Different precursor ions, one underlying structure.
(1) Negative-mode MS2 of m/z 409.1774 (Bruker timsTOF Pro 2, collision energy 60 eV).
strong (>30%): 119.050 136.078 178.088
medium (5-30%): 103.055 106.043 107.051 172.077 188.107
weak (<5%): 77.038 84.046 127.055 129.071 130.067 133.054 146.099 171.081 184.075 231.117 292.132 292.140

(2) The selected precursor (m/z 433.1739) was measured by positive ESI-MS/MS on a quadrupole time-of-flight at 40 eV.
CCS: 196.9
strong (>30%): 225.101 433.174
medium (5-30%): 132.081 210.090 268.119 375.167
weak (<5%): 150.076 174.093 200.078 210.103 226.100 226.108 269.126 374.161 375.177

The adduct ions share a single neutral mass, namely 410.1847 from 409.1774 as [M-H]-; 410.1847 from 433.1739 as [M+Na]+.
- Top-ranked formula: C23H26N2O5
- Fragment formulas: from the [M+Na]+ precursor, 375.167 C21H24N2NaO3+, 374.161 C21H23N2NaO3+, 225.101 C12H14N2NaO+, 210.090 C12H13NNaO+, 132.081 C9H10N+
- Which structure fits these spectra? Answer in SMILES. CC(=O)N1CCc2ccccc2C1CC(=O)NCCc1ccc(OCC(=O)O)cc1
